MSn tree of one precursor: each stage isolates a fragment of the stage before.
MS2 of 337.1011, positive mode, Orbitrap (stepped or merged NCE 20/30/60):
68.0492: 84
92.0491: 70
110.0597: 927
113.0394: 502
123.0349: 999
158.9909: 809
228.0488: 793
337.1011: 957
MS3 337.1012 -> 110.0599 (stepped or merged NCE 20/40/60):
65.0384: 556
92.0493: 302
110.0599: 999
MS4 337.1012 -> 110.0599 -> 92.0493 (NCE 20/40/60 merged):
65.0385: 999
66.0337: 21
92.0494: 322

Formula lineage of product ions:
C16H18FN2O3S+ -(C10H10FNO2S)-> C6H8NO+ -(H2O)-> C6H6N+
- Selected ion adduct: [M+H]+
- What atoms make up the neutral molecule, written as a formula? C16H17FN2O3S
- Suggested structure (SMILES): C1C(Oc2cccc(C)n2)CCN1S(=O)(=O)c1ccc(F)cc1
